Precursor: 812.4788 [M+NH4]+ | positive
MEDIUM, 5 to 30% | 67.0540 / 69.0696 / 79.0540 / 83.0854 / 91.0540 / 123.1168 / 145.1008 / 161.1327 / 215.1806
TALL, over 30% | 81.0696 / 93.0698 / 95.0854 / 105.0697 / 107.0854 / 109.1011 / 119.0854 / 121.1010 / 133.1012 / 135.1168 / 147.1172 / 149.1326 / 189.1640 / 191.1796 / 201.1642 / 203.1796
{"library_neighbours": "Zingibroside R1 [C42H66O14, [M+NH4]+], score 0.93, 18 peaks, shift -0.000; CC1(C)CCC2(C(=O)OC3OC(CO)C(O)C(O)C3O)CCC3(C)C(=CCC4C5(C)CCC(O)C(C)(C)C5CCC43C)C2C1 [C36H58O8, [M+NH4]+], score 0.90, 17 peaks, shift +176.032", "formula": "C42H66O14", "np_class": "Terpenoids; Triterpenoids; Oleanane triterpenoids", "name": "Wedelin", "smiles": "CC1(C)CCC2(C(=O)OC3OC(CO)C(O)C(O)C3O)CCC3(C)C(=CCC4C5(C)CCC(OC6OC(C(=O)O)C(O)C(O)C6O)C(C)(C)C5CCC43C)C2C1", "instrument": "Orbitrap ID-X", "collision_energy": "NCE 60%"}
